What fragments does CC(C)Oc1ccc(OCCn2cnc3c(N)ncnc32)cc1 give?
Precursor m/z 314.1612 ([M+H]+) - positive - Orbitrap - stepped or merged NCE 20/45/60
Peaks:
135.0537 100 C5H5N5+
314.1606 94 C16H20N5O2+
163.0851 30 C7H9N5+
272.1141 29 C13H14N5O2+
136.0616 17 C5H6N5+
162.0772 14 C7H8N5+
108.0428 6
148.0616 5 C6H6N5+
137.0595 4 C8H9O2+
81.0696 3 C6H9+
